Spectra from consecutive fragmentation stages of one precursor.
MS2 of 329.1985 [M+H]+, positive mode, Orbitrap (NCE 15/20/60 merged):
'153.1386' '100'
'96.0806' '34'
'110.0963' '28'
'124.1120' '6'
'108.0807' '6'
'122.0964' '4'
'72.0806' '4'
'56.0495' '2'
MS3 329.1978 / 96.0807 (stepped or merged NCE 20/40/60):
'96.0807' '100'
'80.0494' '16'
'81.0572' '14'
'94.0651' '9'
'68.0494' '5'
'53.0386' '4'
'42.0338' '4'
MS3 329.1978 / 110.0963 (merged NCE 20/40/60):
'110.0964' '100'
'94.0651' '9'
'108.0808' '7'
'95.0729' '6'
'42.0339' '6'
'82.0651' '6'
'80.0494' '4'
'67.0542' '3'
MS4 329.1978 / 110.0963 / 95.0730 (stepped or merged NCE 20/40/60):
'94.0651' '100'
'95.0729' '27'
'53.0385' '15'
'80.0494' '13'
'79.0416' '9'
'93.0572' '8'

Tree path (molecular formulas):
C18H25N4O2+, minus C12H15N3O2 gives C6H10N+
C18H25N4O2+, minus C11H13N3O2 gives C7H12N+, minus CH3 gives C6H9N+
- MolecularFormula: C18H24N4O2
- SMILES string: COc1ccc(-c2noc(C(C)N3CCC4(CCNC4)C3)n2)cc1
